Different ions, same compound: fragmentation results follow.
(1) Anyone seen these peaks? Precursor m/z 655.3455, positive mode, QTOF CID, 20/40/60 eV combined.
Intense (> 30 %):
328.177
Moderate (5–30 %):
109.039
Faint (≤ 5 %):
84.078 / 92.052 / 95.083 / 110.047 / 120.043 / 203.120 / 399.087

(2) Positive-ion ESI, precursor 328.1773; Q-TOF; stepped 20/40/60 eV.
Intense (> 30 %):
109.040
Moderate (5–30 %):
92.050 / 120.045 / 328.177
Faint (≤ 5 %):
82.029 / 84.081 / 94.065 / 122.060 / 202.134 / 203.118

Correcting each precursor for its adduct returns 327.1691 from 655.3455 as [2M+H]+, 327.1700 from 328.1773 as [M+H]+.
Q: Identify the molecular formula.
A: C17H21N5O2
Q: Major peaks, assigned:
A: from the [2M+H]+ precursor, 328.177 C17H22N5O2+; 109.039 C5H5N2O+
Q: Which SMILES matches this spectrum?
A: Cc1ccc(C(=O)N2CCC(NC(=O)c3cnn(C)c3)CC2)cn1
